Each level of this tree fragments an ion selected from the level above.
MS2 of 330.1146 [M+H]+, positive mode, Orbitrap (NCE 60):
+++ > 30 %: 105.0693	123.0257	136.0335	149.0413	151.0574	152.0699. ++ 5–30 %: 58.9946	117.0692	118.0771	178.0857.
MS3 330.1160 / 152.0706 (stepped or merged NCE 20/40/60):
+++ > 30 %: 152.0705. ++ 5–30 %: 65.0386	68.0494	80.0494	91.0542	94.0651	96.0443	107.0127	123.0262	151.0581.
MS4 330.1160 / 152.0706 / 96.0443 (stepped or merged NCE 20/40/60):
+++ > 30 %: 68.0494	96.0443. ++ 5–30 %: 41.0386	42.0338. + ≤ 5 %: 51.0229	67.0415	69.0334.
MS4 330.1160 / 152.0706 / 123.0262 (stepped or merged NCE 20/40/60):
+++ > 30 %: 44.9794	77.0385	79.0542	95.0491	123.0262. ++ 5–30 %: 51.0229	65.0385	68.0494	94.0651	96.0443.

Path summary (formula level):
C18H20NO3S+, minus C10H10OS gives C8H10NO2+, minus C3H4O gives C5H6NO+
formula	C18H19NO3S
smiles	Cc1ccc(SC(C)C(=O)Nc2ccc3c(c2)OCCO3)cc1
